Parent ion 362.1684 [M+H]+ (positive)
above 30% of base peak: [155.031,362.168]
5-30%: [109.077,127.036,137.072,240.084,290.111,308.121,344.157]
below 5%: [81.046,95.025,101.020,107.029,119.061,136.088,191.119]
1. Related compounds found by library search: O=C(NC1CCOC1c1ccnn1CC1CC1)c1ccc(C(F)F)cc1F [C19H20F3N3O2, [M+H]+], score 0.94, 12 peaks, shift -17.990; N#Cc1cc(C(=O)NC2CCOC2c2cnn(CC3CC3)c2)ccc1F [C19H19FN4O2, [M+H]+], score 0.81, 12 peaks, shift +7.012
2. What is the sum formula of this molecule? C19H21F2N3O2
3. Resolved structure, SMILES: Cc1ccc(F)c(C(=O)NC2CCOC2c2ccnn2CC2CC2)c1F
4. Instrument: Bruker timsTOF Pro 2
5. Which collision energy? stepped 20/40/60 eV
6. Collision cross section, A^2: 183.2
